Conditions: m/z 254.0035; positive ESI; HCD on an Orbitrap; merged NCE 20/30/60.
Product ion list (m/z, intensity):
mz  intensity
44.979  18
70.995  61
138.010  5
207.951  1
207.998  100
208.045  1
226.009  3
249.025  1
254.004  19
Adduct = [M+H]+
Neutral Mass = 252.9964
Formula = C11H8ClNO2S
Fragments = 207.998 C10H7ClNS+
Neutral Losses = CH2O2 (formic acid (or H2O + CO)) to 207.998
Smiles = n1c(CC(=O)O)csc1-c1cccc(Cl)c1
